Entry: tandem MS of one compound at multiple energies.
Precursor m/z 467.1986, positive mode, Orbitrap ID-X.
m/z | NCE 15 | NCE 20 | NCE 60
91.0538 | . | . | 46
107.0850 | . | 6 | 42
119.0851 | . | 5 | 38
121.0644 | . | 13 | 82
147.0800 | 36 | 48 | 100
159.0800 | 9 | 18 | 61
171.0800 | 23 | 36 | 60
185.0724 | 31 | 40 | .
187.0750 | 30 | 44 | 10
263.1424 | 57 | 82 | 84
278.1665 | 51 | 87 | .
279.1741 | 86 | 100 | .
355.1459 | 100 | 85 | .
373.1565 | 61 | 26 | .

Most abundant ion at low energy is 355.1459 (C22H24ClO2+); at high energy it is 147.0800 (C10H11O+).
Precursor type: [M+H]+. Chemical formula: C25H32ClFO5. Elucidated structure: CCC(=O)OC1(C(=O)CCl)C(C)CC2C3CCC4=CC(=O)C=CC4(C)C3(F)C(O)CC21C. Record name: Clobetasol propionate.
